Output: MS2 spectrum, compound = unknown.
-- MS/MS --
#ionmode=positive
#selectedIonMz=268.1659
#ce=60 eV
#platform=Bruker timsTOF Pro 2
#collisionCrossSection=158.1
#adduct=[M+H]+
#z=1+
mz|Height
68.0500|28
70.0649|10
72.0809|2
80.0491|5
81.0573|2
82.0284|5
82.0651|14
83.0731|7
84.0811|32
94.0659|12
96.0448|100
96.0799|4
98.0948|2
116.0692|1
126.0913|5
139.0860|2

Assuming [M+H]+, subtracting the adduct gives 268.1659 - 1.0073 = 267.1586 Da for the neutral.
Formula: C13H21N3O3, +1.2 ppm, RDBE 5 (one of 10 candidates at 10 ppm).
Interpreting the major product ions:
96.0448 C5H6NO+, loss of C8H16N2O2
94.0659 C6H8N+, loss of C7H14N2O3
84.0811 C5H10N+, loss of C8H12N2O3
82.0651 C5H8N+, loss of C8H14N2O3
68.0500 C4H6N+, loss of C9H16N2O3
Structure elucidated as CC(=O)NCC1CN(Cc2cc(C)no2)CCCO1; its formula is C13H21N3O3.
